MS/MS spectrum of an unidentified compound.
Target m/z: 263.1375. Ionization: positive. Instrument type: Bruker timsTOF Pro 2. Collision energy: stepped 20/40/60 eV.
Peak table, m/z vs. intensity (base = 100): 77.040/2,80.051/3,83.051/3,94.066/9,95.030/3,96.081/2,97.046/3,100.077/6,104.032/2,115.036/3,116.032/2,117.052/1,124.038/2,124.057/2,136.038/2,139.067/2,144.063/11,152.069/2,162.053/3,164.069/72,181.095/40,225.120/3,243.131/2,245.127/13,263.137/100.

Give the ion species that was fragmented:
[M+H]+
Monoisotopic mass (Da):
262.1293
Best-matching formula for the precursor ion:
C12H18F3N2O+
Assign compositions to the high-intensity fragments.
245.127 C12H16F3N2+, 181.095 C7H12F3N2+, 164.069 C7H9F3N+, 100.077 C5H10NO+, 83.051 C5H7O+
Can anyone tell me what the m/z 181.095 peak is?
C7H12F3N2+
Losses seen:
H2O (water) to 245.127
Formula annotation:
C12H17F3N2O
What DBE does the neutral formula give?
4
Substructures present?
amide; secondary amine; piperidine; pyrrolidine; trifluoromethyl
Propose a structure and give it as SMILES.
O=C(NCC12CNCC1(C(F)(F)F)C2)C1CCC1
